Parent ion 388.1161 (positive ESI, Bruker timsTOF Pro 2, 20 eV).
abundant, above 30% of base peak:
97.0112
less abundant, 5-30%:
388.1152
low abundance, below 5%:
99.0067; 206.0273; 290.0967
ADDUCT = [M+H]+
NEUTRAL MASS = 387.1075
CANDIDATE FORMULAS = C13H19Cl2N9O (-0.4 ppm), C12H18F4N5O3P (+1.3 ppm), C19H21N3O2S2 (+3.4 ppm), C12H23Cl2F4N3O2 (-3.9 ppm); 136 CHNOPSFCl formulas within 10 ppm
FORMULA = C19H21N3O2S2
FRAGMENTS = 97.0112 C5H5S+
SMILES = O=C1CCSc2ccc(C(=O)N3CCN(Cc4cccs4)CC3)cc2N1
NAME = 7-{4-[(thiophen-2-yl)methyl]piperazine-1-carbonyl}-2,3,4,5-tetrahydro-1,5-benzothiazepin-4-one
